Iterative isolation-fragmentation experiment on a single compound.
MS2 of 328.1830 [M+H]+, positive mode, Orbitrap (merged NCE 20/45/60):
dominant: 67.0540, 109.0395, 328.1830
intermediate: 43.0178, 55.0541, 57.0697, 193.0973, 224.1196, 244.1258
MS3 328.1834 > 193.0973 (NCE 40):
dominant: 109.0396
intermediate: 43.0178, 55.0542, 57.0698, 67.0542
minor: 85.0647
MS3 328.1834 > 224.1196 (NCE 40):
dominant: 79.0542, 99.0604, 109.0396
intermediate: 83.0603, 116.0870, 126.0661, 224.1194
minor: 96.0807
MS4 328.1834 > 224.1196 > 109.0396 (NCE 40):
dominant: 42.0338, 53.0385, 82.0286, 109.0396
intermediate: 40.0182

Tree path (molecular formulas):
C16H24F2N3O2+ -(C6H11F2N)-> C10H13N2O2+
C16H24F2N3O2+ -(C5H9FO)-> C11H15FN3O+ -(C6H10FN)-> C5H5N2O+
formula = C16H23F2N3O2
smiles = Cc1c(C(=O)NC2CCC(F)(F)CC2)cnn1C1CCOCC1
